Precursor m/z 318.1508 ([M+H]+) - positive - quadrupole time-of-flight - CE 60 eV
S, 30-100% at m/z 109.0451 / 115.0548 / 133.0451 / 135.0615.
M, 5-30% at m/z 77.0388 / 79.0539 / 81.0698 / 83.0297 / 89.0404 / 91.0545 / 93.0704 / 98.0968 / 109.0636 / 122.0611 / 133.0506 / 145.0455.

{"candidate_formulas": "C13H23F4NOS (-0.4 ppm), C18H20FNO3 (+2.5 ppm), C16H22F3NS (+3.2 ppm), C21H19NO2 (+6.1 ppm), C11H17F2N7O2 (+7.4 ppm); 37 CHNOPSFCl formulas within 10 ppm", "formula": "C18H20FNO3", "fragments": "145.0455 C10H6F+; 135.0615 C9H8F+; 133.0451 C9H6F+; 109.0636 C7H9O+; 109.0451 C7H6F+; 93.0704 C7H9+; 91.0545 C7H7+; 77.0388 C6H5+", "diagnostic_ions": "109.0451 = fluorobenzyl, 91.0545 = benzyl/tropylium, 77.0388 = phenyl", "groups": "carboxylic acid; amide; benzene ring; piperidine; aryl fluoride", "smiles": "O=C(O)C1CC12CCN(C(=O)CC=Cc1ccc(F)cc1)CC2"}
